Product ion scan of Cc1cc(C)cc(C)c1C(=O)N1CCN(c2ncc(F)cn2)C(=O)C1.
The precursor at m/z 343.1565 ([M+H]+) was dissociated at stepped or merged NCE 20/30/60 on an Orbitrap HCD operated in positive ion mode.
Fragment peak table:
| m/z | rel. int. | ion |
|---|---|---|
| 91.0538 | 2 |  |
| 119.0852 | 21 | C9H11+ |
| 140.0613 | 8 | C6H7FN3+ |
| 147.0799 | 100 | C10H11O+ |
| 197.0739 | 4 |  |
| 343.1551 | 10 | C18H20FN4O2+ |
